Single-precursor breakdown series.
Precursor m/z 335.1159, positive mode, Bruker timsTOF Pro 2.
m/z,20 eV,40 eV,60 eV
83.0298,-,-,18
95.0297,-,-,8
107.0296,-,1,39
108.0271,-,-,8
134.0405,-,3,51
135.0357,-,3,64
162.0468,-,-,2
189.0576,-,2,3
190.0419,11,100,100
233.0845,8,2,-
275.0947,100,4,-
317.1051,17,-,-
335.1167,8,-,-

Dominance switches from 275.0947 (C13H12FN4O2+) to 190.0419 (C9H5FN3O+) across the collision energy range.
Adduct	[M+H]+
Formula	C15H15FN4O4
Smiles	Fc1ccc(-n2ncc(C(=O)N3CCOCC3CC(=O)O)n2)cc1
Name	2-{4-[2-(4-fluorophenyl)-2H-1,2,3-triazole-4-carbonyl]morpholin-3-yl}acetic acid
